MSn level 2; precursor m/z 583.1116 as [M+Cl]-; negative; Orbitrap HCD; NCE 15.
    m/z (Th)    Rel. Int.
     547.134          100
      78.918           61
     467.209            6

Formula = C28H29BrN4O3
Fragments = 547.134 C28H28BrN4O3-; 467.209 C28H27N4O3-; 78.918 Br-
Neutral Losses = ClH (hydrogen chloride) to 547.134
Smiles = c1(Nc2nccc3ccncc23)ccc(CC(NC2=C(Br)C(=O)C23CCCCC3)C(=O)OCC)cc1
Name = Zaurategrast ethyl ester
